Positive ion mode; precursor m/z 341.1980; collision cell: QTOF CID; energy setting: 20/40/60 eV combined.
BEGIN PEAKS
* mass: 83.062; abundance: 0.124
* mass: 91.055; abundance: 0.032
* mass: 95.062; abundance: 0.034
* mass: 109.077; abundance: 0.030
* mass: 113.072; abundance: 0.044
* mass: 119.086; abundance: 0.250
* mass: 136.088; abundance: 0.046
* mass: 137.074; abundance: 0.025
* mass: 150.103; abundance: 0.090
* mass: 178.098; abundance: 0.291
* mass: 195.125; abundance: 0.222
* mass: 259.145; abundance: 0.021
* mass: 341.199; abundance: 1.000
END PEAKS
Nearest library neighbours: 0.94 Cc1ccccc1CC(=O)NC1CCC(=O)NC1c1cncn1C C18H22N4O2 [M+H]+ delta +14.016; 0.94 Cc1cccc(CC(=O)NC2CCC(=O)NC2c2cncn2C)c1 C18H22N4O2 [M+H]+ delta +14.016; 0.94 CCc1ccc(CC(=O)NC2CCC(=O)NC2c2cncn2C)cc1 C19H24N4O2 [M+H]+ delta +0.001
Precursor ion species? [M+H]+
Neutral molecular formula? C19H24N4O2
Top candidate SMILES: Cc1ccc(C)c(CC(=O)NC2CCC(=O)NC2c2cncn2C)c1
